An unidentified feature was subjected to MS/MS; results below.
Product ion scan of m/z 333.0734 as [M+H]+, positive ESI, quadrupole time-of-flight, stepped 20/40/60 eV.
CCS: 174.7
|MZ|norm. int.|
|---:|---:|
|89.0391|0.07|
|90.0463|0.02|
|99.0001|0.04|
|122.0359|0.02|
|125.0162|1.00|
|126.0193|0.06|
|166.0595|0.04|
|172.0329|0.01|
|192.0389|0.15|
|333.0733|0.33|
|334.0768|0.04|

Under [M+H]+, neutral M equals 333.0734 - 1.0073 = 332.0661 Da.
10 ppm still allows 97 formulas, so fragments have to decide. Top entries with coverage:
C8H9F5N6O3 +1.5 ppm, 97%
C12H13FN2O8 +1.6 ppm, 97%
C14H10F2N6S +1.7 ppm, 97%
C13H12ClF3N4O +2.9 ppm, 97%
Spectrum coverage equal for C13H12ClF3N4O and C8H9F5N6O3. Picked C13H12ClF3N4O, +2.9 ppm, RDBE 8.
Assigned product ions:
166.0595 C5H7F3N3+, loss of C8H6ClNO
89.0391 C7H5+, loss of C6H8ClF3N4O
Correct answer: O=C(NCc1ccc(Cl)cc1)Nc1cnn(CC(F)(F)F)c1 with formula C13H12ClF3N4O
